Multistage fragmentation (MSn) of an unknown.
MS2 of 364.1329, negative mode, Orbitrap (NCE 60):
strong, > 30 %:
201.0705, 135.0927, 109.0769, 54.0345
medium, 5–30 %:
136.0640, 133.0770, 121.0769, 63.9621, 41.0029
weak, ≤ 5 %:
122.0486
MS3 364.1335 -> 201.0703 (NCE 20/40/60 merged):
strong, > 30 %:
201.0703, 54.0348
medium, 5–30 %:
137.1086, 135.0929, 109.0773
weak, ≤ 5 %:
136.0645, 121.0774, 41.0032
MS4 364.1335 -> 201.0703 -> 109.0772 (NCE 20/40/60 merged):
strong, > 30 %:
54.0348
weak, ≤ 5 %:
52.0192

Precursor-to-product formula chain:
C17H22N3O4S- -(C9H9NO2)-> C8H13N2O2S- -(C2H4O2S)-> C6H9N2-
adduct	[M-H]-
formula	C17H23N3O4S
smiles	CCc1nn(C)c(CC)c1S(=O)(=O)NC(C(=O)O)c1cccc(C)c1
